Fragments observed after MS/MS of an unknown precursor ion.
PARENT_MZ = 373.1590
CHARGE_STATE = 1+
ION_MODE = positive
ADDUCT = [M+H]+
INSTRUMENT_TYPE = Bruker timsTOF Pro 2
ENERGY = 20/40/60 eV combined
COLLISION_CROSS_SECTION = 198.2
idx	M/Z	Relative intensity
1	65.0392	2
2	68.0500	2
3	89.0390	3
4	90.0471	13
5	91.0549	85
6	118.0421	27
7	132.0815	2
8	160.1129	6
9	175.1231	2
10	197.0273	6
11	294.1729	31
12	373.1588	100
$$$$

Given [M+H]+, one obtains M = 373.1590 - 1.0073 = 372.1517 Da.
Mass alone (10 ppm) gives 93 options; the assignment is C20H24N2O3S, error +2.6 ppm, RDBE 10.
Sub-formulas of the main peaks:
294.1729 C19H22N2O+, loss of CH3O2S
197.0273 C9H9O3S+, loss of C11H16N2
160.1129 C11H14N+, loss of C9H11NO3S
118.0421 C8H6O+, loss of C12H19N2O2S
91.0549 C7H7+, loss of C13H18N2O3S; benzyl/tropylium
90.0471 C7H6+, loss of C13H19N2O3S
Substructure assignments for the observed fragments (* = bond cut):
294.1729 *Cc1ccc(C(=O)NC2CCN(Cc3ccccc3)C2)cc1
197.0273 *C(=O)c1ccc(CS(C)(=O)=O)cc1
160.1129 *C1CCN(Cc2ccccc2)C1
118.0421 *Cc1ccc(C(*)=O)cc1
The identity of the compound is CS(=O)(=O)Cc1ccc(C(=O)NC2CCN(Cc3ccccc3)C2)cc1, formula C20H24N2O3S.
